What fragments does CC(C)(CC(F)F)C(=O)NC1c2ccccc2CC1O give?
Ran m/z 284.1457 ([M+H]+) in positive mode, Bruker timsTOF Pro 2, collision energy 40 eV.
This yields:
133.065 [100] "C9H9O+" / 105.070 [52] "C8H9+" / 132.082 [29] "C6H11FNO+" / 115.055 [17] "C9H7+" / 79.054 [13] "C6H7+" / 91.054 [10] "C7H7+" / 103.054 [9] "C8H7+" / 77.039 [7] "C6H5+" / 152.089 [6] "C6H12F2NO+" / 86.060 [4] "C4H8NO+" / 87.061 [3] "C5H8F+" / 84.080 [3] "C5H10N+"
